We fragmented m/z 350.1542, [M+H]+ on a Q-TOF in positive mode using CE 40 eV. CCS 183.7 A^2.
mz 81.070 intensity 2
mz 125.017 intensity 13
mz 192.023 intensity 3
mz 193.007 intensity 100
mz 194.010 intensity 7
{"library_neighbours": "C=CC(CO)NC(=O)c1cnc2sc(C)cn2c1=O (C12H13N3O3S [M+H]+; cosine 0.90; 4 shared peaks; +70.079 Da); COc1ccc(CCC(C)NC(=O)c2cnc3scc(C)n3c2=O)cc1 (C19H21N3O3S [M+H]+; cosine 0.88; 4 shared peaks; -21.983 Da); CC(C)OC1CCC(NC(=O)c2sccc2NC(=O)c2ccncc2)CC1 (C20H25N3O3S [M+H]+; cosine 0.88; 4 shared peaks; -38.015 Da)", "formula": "C17H23N3O3S", "fragments": "193.007 C8H5N2O2S+; 192.023 C8H6N3OS+; 125.017 C5H5N2S+", "smiles": "Cc1cn2c(=O)c(C(=O)NC(C)(CO)C3CCCCC3)cnc2s1", "name": "N-(2-cyclohexyl-1-hydroxypropan-2-yl)-2-methyl-5-oxo-5H-[1,3]thiazolo[3,2-a]pyrimidine-6-carboxamide"}
